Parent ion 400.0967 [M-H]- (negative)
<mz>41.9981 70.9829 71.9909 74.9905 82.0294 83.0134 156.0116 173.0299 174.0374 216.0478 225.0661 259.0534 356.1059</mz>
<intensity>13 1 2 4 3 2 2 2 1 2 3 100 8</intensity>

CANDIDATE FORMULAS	C19H19N3O5S (-1.4 ppm), C12H19N9O3S2 (-3.1 ppm), C12H22ClF5N3O2P (-4.6 ppm); 87 CHNOPSFCl formulas within 5 ppm
FORMULA	C19H19N3O5S
DIAGNOSTIC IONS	41.9981 = cyanate
CLASS	Organic acids and derivatives > Carboxylic acids and derivatives > Amino acids, peptides, and analogues
NAME	oxacillin
SMILES	Cc1onc(-c2ccccc2)c1C(=O)NC1C(=O)N2C1SC(C)(C)C2C(=O)O
INSTRUMENT	Orbitrap ID-X
COLLISION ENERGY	merged NCE 15/20/60
